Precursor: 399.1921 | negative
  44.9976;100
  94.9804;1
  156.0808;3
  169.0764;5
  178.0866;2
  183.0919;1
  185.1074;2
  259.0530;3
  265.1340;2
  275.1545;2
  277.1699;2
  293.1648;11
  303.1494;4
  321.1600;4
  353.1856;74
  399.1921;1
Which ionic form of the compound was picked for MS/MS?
[M+HCOO]-
Monoisotopic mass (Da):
354.1943
Possible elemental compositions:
C19H28F2N2S (-0.6 ppm), C21H26N2O3 (-1.3 ppm), C21H29ClF2 (+3.7 ppm), C18H27FN2O4 (-4.5 ppm); 21 CHNOPSFCl formulas within 5 ppm
Top-ranked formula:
C21H26N2O3
Exercise: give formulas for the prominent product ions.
353.1856 C21H25N2O3-; 321.1600 C20H21N2O2-; 303.1494 C20H19N2O-; 293.1648 C19H21N2O-; 169.0764 C11H9N2-; 156.0808 C11H10N-; 44.9976 CHO2-
Identify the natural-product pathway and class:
Alkaloids / Tryptophan alkaloids / Yohimbine-like alkaloids
Structure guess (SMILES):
COC(=O)C1C(O)CCC2CN3CCc4c([nH]c5ccccc45)C3CC21
Instrument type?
Orbitrap ID-X
Which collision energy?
stepped or merged NCE 15/20/60
